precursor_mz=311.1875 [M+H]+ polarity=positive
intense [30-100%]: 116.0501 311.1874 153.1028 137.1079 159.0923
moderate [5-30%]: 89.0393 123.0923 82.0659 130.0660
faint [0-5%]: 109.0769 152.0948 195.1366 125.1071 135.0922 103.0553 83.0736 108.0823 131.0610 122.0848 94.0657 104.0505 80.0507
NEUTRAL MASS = 310.1794
FORMULA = C18H22N4O
FRAGMENTS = 153.1028 C8H13N2O+; 137.1079 C8H13N2+; 116.0501 C8H6N+
SMILES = Cc1nn(C)c(C)c1C1COCCN1Cc1cccc(C#N)c1
INSTRUMENT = Bruker timsTOF Pro 2
COLLISION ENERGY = 20/40/60 eV combined
CCS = 176.9
